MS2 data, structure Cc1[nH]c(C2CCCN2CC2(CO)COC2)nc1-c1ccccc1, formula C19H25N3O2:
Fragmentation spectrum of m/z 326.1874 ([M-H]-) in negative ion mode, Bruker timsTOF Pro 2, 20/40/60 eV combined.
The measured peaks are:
peaks <- data.frame(x = c(326.188, 296.178, 197.109, 196.101, 278.166, 183.093, 226.135, 171.092, 209.109, 266.167, 157.077, 170.084, 224.120, 182.072, 198.106),
  ab = c(100, 59, 27, 25, 16, 11, 10, 8, 8, 6, 4, 3, 3, 3, 3),
  label = c("C19H24N3O2-", "C18H22N3O-", "C13H13N2-", "C13H12N2-", "C18H20N3-", "C12H11N2-", "C14H16N3-", "C11H11N2-", "C14H13N2-", "C17H20N3-", "C10H9N2-", "C11H10N2-", "C14H14N3-", "C11H8N3-", NA))
